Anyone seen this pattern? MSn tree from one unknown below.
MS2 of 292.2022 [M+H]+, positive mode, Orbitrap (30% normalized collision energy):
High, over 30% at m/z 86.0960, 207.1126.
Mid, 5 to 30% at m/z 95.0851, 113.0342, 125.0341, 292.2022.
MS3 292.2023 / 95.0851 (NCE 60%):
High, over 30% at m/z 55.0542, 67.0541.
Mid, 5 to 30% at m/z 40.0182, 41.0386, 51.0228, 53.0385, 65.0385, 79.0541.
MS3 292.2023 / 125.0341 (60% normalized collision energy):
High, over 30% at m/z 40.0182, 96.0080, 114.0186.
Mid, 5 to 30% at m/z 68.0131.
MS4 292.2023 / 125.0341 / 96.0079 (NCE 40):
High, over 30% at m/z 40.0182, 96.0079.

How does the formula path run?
C16H26N3O2+, minus C9H15N3O2 gives C7H11+
C16H26N3O2+, minus C11H21N gives C5H5N2O2+, minus CH3N gives C4H2NO2+
Molecular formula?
C16H25N3O2
Proposed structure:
O=C(NCC1(N2CCCCC2)CCCCC1)c1ccon1
